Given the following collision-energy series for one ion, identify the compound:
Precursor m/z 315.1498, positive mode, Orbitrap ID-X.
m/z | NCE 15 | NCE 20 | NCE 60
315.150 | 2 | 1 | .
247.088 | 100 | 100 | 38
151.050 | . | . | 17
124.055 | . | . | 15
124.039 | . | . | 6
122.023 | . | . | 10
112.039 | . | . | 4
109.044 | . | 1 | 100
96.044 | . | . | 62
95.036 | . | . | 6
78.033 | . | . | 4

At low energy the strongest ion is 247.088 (C13H12FN2O2+), but at high energy 109.044 (C7H6F+) outgrows it.
What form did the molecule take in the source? [M+H]+. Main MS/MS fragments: 247.088 C13H12FN2O2+; 151.050 C7H7N2O2+; 124.055 C7H7FN+; 122.023 C6H4NO2+; 109.044 C7H6F+; 96.044 C5H6NO+. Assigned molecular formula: C18H19FN2O2. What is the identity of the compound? 2-(cyclopentyloxy)-N-(4-fluorobenzyl)isonicotinamide. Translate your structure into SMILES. O=C(NCc1ccc(F)cc1)c1ccnc(OC2CCCC2)c1.
